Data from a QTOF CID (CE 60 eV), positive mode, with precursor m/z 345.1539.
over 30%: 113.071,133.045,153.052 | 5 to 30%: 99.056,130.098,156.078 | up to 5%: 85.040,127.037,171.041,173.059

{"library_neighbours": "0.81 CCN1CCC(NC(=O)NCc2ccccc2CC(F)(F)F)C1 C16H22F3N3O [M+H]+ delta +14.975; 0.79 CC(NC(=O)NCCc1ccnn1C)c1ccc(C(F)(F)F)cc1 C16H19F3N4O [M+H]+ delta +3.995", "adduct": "[M+H]+", "candidate_formulas": "C15H19F3N4O2 (+1.8 ppm), C14H30Cl2N2OS (+3.0 ppm), C15H27F3OS2 (+3.1 ppm), C13H30ClN2O2PS (+3.5 ppm), C17H22F2O5 (+9.0 ppm); 65 CHNOPSFCl formulas within 10 ppm", "formula": "C15H19F3N4O2", "rdbe": "7", "smiles": "CNC(=O)NC1CN(C(=O)NCCc2ccc(C(F)(F)F)cc2)C1", "name": "3-[(methylcarbamoyl)amino]-N-{2-[4-(trifluoromethyl)phenyl]ethyl}azetidine-1-carboxamide"}
